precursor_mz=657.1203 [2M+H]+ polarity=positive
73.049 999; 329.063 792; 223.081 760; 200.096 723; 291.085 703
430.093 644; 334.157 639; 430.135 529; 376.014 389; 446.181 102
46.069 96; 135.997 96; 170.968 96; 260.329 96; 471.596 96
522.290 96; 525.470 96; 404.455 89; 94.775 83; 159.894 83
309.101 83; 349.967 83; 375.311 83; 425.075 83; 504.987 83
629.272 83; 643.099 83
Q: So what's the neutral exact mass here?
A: 328.0551
Q: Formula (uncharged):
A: C13H16N2O4S2
Q: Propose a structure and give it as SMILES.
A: CNS(=O)(=O)c1cc(C(=O)NC(C)Cc2ccsc2)co1
Q: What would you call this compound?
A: 5-(methylsulfamoyl)-N-[1-(thiophen-3-yl)propan-2-yl]furan-3-carboxamide
Q: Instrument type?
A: Bruker timsTOF Pro 2
Q: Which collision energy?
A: 20/40/60 eV combined
